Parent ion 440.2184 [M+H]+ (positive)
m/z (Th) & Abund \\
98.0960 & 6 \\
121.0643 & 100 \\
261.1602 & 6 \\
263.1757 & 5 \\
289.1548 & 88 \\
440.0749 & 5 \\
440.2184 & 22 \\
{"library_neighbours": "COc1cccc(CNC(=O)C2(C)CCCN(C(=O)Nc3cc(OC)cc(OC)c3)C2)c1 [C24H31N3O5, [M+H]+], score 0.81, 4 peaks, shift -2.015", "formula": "C24H29N3O5", "fragments": "289.1548 C16H21N2O3+; 263.1757 C15H23N2O2+; 261.1602 C15H21N2O2+; 121.0643 C8H9O+; 98.0960 C6H12N+", "name": "N1-(2,3-DIHYDRO-1,4-BENZODIOXIN-6-YL)-N3-[(3-METHOXYPHENYL)METHYL]-3-METHYLPIPERIDINE-1,3-DICARBOXAMIDE", "smiles": "COc1cccc(CNC(=O)C2(C)CCCN(C(=O)Nc3ccc4c(c3)OCCO4)C2)c1", "instrument": "Orbitrap ID-X", "collision_energy": "20% (normalized)"}
